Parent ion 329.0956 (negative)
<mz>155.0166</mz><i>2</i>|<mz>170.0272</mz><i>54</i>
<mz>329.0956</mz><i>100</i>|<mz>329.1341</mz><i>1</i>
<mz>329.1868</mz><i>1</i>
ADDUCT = [M-H]-
FORMULA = C17H18N2O3S
PRECURSOR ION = C17H17N2O3S-
FRAGMENTS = 170.0272 C7H8NO2S-
SMILES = Cc1ccc(S(=O)(=O)NC2CC(=O)N(c3ccccc3)C2)cc1
INSTRUMENT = Orbitrap ID-X
COLLISION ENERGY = NCE 20%
